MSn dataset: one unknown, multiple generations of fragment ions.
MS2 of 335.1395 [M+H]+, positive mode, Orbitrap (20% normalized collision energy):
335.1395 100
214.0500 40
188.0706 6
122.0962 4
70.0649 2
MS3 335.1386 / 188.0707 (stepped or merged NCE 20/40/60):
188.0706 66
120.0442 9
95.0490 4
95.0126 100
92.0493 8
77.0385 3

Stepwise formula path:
C20H19N2O3+, minus C9H9NO gives C11H10NO2+
Deduce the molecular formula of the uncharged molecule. C20H18N2O3. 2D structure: Cc1cc(C)cc(NC(=O)c2ccc(NC(=O)c3ccco3)cc2)c1.
